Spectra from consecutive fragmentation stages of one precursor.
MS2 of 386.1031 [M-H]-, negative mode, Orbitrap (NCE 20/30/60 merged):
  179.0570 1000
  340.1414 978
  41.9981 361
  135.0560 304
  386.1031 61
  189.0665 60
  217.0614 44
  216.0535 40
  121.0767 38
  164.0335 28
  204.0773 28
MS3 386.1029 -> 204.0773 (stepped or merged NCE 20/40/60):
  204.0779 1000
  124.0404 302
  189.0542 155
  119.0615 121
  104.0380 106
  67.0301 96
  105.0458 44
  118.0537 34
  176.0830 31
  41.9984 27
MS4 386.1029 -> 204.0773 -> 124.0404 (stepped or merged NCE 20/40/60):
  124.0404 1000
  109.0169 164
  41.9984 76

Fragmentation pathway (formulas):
C18H17ClN5O3- -(C8H7ClN2O)-> C10H10N3O2-
{"formula": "C18H18ClN5O3", "smiles": "O=C(NCC1(c2nccn2C)NC(=O)NC1=O)C1CC1c1ccc(Cl)cc1"}
